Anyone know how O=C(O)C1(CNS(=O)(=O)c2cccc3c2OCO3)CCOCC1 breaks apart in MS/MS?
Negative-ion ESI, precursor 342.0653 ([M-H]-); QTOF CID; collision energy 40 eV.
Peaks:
**Minor [up to 5%]** 77.965 [NO2S-] / 107.013 [C6H3O2-] / 109.029 [C6H5O2-] / 171.984 [C6H4O4S-] / 172.991 [C6H5O4S-]
**Moderate [5 to 30%]** 108.021 [C6H4O2-] / 123.008
**Major [over 30%]** 200.003 [C7H6NO4S-]
